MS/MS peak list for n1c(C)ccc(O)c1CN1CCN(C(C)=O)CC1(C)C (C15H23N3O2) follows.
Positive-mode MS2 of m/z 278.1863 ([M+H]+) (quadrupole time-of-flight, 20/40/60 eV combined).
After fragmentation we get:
moz = 81.0699, rel_int = 2, ann = C6H9+
moz = 86.0602, rel_int = 16, ann = C4H8NO+
moz = 93.0576, rel_int = 2, ann = C6H7N+
moz = 94.0653, rel_int = 29, ann = C6H8N+
moz = 95.0492, rel_int = 2, ann = C6H7O+
moz = 98.0966, rel_int = 13, ann = C6H12N+
moz = 122.0603, rel_int = 100, ann = C7H8NO+
moz = 139.1231, rel_int = 10, ann = C8H15N2+
moz = 140.1073, rel_int = 63, ann = C8H14NO+
moz = 157.1341, rel_int = 55, ann = C8H17N2O+
moz = 207.1134, rel_int = 4, ann = C11H15N2O2+
moz = 260.1761, rel_int = 18, ann = C15H22N3O+
moz = 278.1864, rel_int = 47, ann = C15H24N3O2+
